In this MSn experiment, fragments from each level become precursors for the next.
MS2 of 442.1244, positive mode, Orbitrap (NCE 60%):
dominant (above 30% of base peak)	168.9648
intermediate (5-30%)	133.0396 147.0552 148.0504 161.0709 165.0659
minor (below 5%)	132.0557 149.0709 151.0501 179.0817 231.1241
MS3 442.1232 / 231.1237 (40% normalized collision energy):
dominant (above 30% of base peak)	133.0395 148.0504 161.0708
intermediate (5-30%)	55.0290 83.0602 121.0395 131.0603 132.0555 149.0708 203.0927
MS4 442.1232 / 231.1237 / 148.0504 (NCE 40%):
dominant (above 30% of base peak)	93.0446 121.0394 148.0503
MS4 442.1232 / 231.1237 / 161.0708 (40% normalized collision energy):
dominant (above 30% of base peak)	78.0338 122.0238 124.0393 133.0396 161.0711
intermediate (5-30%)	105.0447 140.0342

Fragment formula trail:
C21H25BrN5O+, minus C9H10BrN gives C12H15N4O+, minus C5H9N gives C7H6N3O+
Question: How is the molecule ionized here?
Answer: [M+H]+
Question: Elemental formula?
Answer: C21H24BrN5O
Question: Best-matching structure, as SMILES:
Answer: CCc1noc(-c2cccnc2N2CCCN(Cc3ccc(Br)cc3)CC2)n1
Question: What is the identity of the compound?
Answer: 1-[(4-BROMOPHENYL)METHYL]-4-[3-(3-ETHYL-1,2,4-OXADIAZOL-5-YL)PYRIDIN-2-YL]-1,4-DIAZEPANE
